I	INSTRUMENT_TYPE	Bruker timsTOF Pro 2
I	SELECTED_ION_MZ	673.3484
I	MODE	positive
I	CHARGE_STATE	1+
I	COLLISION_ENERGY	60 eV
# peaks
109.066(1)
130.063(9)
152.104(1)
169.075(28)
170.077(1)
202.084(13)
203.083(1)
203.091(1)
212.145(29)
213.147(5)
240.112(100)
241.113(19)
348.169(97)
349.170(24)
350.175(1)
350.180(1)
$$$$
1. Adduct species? [2M+Na]+
2. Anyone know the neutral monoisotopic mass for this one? 325.1790
3. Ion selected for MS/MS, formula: C38H46N6NaO4+
4. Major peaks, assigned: 348.169 C19H23N3NaO2+; 240.112 C12H15N3NaO+; 169.075 C9H10N2Na+
5. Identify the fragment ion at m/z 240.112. C12H15N3NaO+
6. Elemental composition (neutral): C19H23N3O2
7. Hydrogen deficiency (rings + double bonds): 10
8. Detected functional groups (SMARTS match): amide, benzene ring
9. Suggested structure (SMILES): C12CCCC1C2C(=O)NC(C)c1nc(-c2ccc(CC)cc2)no1
